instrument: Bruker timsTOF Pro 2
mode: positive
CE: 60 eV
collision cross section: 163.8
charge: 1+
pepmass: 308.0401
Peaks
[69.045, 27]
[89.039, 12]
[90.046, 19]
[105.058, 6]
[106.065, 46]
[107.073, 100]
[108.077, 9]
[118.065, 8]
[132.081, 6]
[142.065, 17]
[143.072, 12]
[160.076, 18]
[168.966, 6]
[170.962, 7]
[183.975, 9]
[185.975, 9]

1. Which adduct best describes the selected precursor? [M+H]+
2. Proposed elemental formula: C13H14BrN3O
3. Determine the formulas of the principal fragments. 160.076 C10H10NO+; 107.073 C7H9N+; 106.065 C7H8N+; 90.046 C7H6+; 69.045 C3H5N2+
4. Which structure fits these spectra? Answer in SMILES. Cc1cc(Br)ccc1NC(=O)CCn1cccn1
